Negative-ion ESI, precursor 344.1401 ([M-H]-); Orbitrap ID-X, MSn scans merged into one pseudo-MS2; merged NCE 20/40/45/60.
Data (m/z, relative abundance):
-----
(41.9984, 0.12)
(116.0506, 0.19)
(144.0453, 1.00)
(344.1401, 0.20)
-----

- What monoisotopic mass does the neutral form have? 345.1477
- Elemental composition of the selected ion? C21H18N3O2-
- Assigned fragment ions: 144.0453 C9H6NO-; 116.0506 C8H6N-; 41.9984 CNO-
- formula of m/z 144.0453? C9H6NO-
- Neutral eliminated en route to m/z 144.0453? C12H12N2O
- Signature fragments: 41.9984 = cyanate
- Composition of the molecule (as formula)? C21H19N3O2
- RDBE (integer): 14
- Which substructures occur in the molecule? amide, benzene ring, pyridine, indole
- Report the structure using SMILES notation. C(=O)(NCCc1cn(C)c2ccccc12)c1cc(=O)[nH]c2ccccc12
